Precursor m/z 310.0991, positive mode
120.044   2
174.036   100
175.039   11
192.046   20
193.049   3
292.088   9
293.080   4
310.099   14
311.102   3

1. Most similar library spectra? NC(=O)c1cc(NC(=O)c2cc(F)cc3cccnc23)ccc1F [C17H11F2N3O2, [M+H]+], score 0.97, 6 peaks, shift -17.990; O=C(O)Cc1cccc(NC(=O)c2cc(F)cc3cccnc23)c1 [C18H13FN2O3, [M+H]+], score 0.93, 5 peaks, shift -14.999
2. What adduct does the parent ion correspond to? [M+H]+
3. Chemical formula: C17H12FN3O2
4. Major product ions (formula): 292.088 C17H11FN3O+; 174.036 C10H5FNO+
5. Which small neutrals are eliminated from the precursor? H2O (water) to 292.088
6. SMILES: NC(=O)c1cccc(NC(=O)c2cc(F)cc3cccnc23)c1
7. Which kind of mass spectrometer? Bruker timsTOF Pro 2
8. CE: 20 eV
9. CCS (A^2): 173.1
